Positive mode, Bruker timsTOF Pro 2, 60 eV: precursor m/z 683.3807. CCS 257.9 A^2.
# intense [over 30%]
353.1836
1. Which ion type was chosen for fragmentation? [2M+Na]+
2. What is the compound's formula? C19H26N2O3
